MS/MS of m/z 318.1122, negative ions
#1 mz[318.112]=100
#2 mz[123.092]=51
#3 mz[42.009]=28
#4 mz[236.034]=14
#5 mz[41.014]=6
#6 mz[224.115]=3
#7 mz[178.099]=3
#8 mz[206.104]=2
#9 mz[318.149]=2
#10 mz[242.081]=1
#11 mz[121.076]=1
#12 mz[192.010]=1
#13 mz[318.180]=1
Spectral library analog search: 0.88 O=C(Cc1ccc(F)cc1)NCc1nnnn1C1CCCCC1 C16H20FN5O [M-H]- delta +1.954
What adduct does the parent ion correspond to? [M-H]-
Elemental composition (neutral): C15H18ClN5O
For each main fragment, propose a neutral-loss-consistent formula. 236.034 C9H7ClN5O-
Proposed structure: O=C(NCc1nnnn1C1CCCCC1)c1ccccc1Cl
Instrument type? Orbitrap ID-X
Collision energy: stepped or merged NCE 20/30/60
